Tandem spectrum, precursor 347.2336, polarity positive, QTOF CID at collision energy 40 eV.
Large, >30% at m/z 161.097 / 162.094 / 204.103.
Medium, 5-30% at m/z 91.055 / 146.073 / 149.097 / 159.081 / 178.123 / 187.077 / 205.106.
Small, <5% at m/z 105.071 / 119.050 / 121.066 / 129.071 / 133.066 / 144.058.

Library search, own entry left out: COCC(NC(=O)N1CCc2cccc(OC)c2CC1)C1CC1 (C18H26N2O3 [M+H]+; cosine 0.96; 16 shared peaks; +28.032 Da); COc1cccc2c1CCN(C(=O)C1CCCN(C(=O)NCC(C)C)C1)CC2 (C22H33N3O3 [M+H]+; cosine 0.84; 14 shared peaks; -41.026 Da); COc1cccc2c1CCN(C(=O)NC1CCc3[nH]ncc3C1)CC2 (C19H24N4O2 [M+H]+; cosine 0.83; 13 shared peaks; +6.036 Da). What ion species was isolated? [M+H]+. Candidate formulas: C20H30N2O3 (+2.0 ppm), C15H31ClN6O (+4.4 ppm), C13H27FN8O2 (+6.4 ppm), C18H29F3N2O (+9.0 ppm), C17H31F5O (-9.2 ppm); 20 CHNOPSFCl formulas within 10 ppm. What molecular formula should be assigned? C20H30N2O3. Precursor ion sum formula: C20H31N2O3+. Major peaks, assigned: 204.103 C12H14NO2+, 178.123 C11H16NO+, 162.094 C10H12NO+, 161.097 C11H13O+, 149.097 C10H13O+. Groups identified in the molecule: methoxy, urea, benzene ring. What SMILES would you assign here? COc1cccc2c1CCN(C(=O)NCCC1CCOC(C)C1)CC2.
